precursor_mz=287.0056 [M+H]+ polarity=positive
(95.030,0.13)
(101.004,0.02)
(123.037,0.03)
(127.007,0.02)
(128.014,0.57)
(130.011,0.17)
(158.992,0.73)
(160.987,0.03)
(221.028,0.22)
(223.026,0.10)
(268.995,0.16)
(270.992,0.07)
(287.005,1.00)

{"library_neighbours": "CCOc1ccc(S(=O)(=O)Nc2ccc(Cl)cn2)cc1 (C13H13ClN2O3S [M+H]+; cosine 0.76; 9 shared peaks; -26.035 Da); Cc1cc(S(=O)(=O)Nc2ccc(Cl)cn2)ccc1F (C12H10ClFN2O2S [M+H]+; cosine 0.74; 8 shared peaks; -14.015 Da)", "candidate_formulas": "C8H11FO6S2 (+0.8 ppm), C11H8ClFN2O2S (+1.5 ppm), C11H10O5S2 (+4.7 ppm), C16H5ClF2O (-4.8 ppm), C7H6F3N2O5P (+5.9 ppm); 60 CHNOPSFCl formulas within 10 ppm", "formula": "C11H8ClFN2O2S", "precursor_ion": "C11H9ClFN2O2S+", "fragments": "268.995 C11H7ClFN2OS+; 158.992 C6H4FO2S+; 95.030 C6H4F+", "smiles": "O=S(=O)(Nc1ccc(Cl)cn1)c1ccc(F)cc1", "instrument": "Bruker timsTOF Pro 2", "collision_energy": "20 eV", "ccs": "157.7"}
